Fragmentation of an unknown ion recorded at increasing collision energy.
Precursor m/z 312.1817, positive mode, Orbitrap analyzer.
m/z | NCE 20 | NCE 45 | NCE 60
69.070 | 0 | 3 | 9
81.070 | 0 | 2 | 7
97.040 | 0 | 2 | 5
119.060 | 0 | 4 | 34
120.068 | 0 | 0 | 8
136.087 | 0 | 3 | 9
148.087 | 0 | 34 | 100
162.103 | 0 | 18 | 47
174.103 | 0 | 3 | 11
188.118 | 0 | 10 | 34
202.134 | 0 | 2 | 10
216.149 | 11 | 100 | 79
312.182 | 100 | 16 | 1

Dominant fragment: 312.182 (C17H22N5O+) at low energy, 148.087 (C8H10N3+) at high energy.
Which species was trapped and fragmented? [M+H]+. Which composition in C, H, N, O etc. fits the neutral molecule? C17H21N5O. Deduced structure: c1cnc(OCC2CCN(c3ccnc(C4CC4)n3)CC2)cn1.
